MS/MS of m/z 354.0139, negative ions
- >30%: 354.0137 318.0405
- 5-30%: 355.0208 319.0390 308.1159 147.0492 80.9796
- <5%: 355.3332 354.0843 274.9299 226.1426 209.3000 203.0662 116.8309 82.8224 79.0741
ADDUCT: [M-H]-
FORMULA: C14H14ClN3O2S2
FRAGMENTS: 318.0405 C14H12N3O2S2-; 80.9796 C4HS-
NEUTRAL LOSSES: ClH (hydrogen chloride) to 318.0405
SMILES: Cn1nc(CCNS(=O)(=O)c2ccc(Cl)s2)c2ccccc21
INSTRUMENT: Bruker timsTOF Pro 2
COLLISION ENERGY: 20 eV
CCS: 188.1
